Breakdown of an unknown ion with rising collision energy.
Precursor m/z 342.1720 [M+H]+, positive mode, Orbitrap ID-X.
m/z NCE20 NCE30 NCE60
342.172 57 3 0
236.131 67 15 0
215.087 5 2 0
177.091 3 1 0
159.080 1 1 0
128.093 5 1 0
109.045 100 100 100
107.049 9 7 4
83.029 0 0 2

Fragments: 109.045 C7H6F+
Formula: C18H20FN5O
Smiles: CCCn1nnnc1NCc1ccccc1OCc1ccc(F)cc1
